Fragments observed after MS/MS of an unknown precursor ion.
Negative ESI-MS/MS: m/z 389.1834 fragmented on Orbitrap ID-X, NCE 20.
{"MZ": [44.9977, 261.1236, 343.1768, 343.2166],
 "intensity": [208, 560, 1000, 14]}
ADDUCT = [M+HCOO]-
FORMULA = C18H24N4O3
RDBE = 9
SMILES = Cc1cc(C(=O)NCC(O)c2ccnn2C)ccc1N1CCOCC1
